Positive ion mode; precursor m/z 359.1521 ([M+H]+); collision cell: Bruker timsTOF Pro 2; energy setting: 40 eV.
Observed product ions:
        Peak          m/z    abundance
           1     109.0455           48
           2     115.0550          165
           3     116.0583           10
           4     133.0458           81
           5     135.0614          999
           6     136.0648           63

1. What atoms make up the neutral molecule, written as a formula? C18H19FN4O3
2. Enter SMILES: Nc1nnc(C23COCC2CN(C(=O)C2(c4ccccc4F)CC2)C3)o1
